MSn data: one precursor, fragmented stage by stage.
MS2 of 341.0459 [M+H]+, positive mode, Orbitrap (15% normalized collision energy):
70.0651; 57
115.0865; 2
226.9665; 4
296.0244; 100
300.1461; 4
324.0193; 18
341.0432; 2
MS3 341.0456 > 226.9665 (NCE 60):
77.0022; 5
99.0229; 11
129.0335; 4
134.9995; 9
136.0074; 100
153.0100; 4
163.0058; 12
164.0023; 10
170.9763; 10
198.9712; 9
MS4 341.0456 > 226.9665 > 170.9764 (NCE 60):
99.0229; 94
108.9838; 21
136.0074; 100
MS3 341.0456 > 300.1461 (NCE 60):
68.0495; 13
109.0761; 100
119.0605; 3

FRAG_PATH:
C15H15Cl2N2O3+ -(C5H10N2O)-> C10H5Cl2O2+ -(C2O2)-> C8H5Cl2+
Question: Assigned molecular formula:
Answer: C15H14Cl2N2O3
Question: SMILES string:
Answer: NC(=O)C1CCCN1C(=O)Cc1coc2c(Cl)c(Cl)ccc12
